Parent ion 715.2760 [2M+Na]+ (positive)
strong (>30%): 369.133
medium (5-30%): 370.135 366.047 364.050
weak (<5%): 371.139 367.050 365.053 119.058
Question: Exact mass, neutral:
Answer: 346.1430
Question: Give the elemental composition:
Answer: C20H18N4O2
Question: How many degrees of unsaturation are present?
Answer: 14
Question: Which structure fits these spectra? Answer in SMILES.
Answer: N#CCc1ccc(NC(=O)CCCc2nc(-c3ccccc3)no2)cc1
Question: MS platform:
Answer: Bruker timsTOF Pro 2
Question: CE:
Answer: 20/40/60 eV combined
Question: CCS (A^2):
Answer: 244.7
